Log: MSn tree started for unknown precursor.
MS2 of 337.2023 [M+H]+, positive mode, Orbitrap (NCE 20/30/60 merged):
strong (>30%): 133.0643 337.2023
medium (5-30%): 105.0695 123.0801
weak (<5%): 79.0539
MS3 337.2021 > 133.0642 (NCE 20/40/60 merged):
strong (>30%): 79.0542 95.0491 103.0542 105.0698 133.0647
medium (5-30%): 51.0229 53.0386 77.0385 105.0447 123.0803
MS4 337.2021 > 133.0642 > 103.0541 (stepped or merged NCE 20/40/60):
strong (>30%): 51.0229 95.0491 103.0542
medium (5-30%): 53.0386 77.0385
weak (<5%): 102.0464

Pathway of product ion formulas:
C20H25N4O+ -(C11H16N4)-> C9H9O+ -(CH2O)-> C8H7+
Question: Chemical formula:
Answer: C20H24N4O
Question: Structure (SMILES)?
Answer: Cc1ccc(C(=O)N2CCN(c3ccc(C4CC4)nn3)CC2)c(C)c1
